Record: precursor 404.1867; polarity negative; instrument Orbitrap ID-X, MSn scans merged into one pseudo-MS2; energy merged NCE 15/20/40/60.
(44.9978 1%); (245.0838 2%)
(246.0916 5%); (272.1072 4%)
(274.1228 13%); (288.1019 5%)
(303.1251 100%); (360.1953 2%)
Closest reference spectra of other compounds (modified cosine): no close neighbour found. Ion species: [M-H]-. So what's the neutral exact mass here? 405.1940. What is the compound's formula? C25H27NO4. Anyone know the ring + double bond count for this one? 13. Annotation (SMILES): Cc1nc2ccccc2c(-c2ccc3c(c2)CCCO3)c1C(OC(C)(C)C)C(=O)O.
